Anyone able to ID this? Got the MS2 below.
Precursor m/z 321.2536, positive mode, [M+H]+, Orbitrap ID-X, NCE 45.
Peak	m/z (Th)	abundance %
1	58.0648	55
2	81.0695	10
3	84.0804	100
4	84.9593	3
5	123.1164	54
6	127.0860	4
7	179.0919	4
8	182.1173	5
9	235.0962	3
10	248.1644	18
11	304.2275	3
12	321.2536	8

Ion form [M+H]+; neutral M computed as 321.2536 - 1.0073 = 320.2463.
Elemental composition C19H32N2O2 (-0.2 ppm, RDBE 5), picked from 5 formulas within 5 ppm.
Fragment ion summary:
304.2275 C19H30NO2+, loss of ammonia (H3N)
248.1644 C15H22NO2+, loss of C4H11N
182.1173 C10H16NO2+, loss of C9H17N
127.0860 C6H11N2O+, loss of C13H22O
123.1164 C9H15+, loss of C10H18N2O2
84.0804 C5H10N+, loss of C14H23NO2; tetrahydropyridinium (piperidine type)
81.0695 C6H9+, loss of C13H24N2O2
58.0648 C3H8N+, loss of C16H25NO2
These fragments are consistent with 9-oxo-N-(2,2,6,6-tetramethyl-4-piperidinyl)bicyclo[3.3.1]nonane-3-carboxamide, C19H32N2O2 (CC1(C)CC(NC(=O)C2CC3CCCC(C2)C3=O)CC(C)(C)N1).
